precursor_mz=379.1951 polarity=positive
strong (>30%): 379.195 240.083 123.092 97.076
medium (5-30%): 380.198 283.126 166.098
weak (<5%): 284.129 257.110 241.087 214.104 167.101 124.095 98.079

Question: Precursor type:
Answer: [M+H]+
Question: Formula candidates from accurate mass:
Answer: C19H24F2N4O2 (+2.9 ppm), C20H33Cl2FO (-3.8 ppm), C16H30F4O3S (+7.0 ppm), C25H22N4 (+8.9 ppm), C17H23F5N4 (+9.3 ppm); 72 CHNOPSFCl formulas within 10 ppm
Question: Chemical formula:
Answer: C19H24F2N4O2
Question: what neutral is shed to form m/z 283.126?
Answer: C5H8N2
Question: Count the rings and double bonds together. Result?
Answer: 9
Question: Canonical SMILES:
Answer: Cc1c(C(C)NC(=O)N2CCC(Oc3ccc(F)cc3F)CC2)cnn1C
Question: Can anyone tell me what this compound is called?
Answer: 4-(2,4-difluorophenoxy)-N-[1-(1,5-dimethyl-1H-pyrazol-4-yl)ethyl]piperidine-1-carboxamide
Question: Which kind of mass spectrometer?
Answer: Bruker timsTOF Pro 2
Question: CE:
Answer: 20 eV
Question: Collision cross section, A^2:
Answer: 193.1
